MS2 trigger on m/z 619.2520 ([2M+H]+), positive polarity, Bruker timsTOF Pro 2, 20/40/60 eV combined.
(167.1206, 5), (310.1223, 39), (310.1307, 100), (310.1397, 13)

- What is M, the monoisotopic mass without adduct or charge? 309.1226
- State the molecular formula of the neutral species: C16H15N5O2
- Proposed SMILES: c1cc(-n2ncc3c(=O)[nH]cnc32)ccc1NC(=O)C1CC1C
